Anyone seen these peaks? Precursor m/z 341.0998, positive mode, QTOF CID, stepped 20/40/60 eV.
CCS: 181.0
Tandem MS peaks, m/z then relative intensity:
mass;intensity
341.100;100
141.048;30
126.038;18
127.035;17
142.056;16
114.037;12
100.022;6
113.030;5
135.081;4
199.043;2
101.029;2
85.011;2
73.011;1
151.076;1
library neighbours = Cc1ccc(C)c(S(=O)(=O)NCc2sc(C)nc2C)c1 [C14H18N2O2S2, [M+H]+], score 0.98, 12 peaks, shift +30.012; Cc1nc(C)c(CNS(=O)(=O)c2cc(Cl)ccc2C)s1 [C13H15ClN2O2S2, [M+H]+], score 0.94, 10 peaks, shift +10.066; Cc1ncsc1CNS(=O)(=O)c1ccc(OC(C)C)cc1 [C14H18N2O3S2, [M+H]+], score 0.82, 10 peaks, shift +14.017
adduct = [M+H]+
formula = C15H20N2O3S2
smiles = COc1cc(C)c(S(=O)(=O)NCc2sc(C)nc2C)cc1C
